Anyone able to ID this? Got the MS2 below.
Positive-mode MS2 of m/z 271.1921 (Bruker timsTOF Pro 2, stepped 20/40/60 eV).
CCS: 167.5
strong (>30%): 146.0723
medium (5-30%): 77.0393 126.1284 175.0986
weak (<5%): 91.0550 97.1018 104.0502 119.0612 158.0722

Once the [M+H]+ adduct is accounted for, M = 271.1921 - 1.0073 = 270.1848 Da.
10 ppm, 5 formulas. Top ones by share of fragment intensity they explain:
C16H22N4 +1.4 ppm, 100%
C13H23FN4O -2.8 ppm, 18%
C15H27ClN2 -5.4 ppm, 12%
On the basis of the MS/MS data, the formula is C16H22N4 (+1.4 ppm; 8 rings and double bonds).
Peak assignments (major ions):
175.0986 C9H11N4+, loss of C7H12
146.0723 C8H8N3+, loss of C8H15N
126.1284 C8H16N+, loss of C8H7N3
97.1018 C7H13+, loss of C9H10N4
77.0393 C6H5+, loss of C10H18N4; phenyl
Fragment-to-structure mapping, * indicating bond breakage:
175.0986 *NCc1nncn1-c1ccccc1
146.0723 *c1nncn1-c1ccccc1
126.1284 *CNC(CC)C1CCC1
97.1018 *C(CC)C1CCC1
Verdict: CCC(NCc1nncn1-c1ccccc1)C1CCC1 (formula C16H22N4).
